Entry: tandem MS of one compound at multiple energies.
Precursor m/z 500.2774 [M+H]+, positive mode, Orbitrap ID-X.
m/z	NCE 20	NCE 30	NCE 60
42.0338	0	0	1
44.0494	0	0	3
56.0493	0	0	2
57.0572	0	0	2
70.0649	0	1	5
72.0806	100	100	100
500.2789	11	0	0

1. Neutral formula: C28H33N7O2
2. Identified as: osimertinib
3. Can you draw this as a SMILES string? C=CC(=O)Nc1cc(Nc2nccc(-c3cn(C)c4ccccc34)n2)c(OC)cc1N(C)CCN(C)C
